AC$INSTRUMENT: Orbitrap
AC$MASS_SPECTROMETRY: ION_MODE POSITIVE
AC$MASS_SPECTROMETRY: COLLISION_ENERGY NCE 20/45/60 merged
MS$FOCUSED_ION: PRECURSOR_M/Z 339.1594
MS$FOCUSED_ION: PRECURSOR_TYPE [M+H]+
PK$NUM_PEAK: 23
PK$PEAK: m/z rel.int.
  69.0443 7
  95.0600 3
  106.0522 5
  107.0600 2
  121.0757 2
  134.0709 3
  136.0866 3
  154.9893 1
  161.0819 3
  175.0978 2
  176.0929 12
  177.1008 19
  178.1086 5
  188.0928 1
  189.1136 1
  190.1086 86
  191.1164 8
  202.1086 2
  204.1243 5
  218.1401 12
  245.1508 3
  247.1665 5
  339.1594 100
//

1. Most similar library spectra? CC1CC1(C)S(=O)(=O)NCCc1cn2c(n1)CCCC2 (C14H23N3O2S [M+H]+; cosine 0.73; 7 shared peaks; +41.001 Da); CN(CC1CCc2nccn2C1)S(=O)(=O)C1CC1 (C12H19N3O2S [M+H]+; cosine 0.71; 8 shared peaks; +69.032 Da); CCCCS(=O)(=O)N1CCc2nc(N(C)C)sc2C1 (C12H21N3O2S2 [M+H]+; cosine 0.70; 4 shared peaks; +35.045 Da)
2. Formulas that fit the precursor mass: C14H22N6O2S (-1.1 ppm), C9H23ClN10S (+1.4 ppm), C12H16F2N10 (-1.8 ppm); 24 CHNOPSFCl formulas within 5 ppm
3. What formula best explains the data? C14H22N6O2S
4. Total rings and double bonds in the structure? 7
5. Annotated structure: O=S(=O)(CC)N1CCN(c2nnc(-c3cccn3C)n2C)CC1
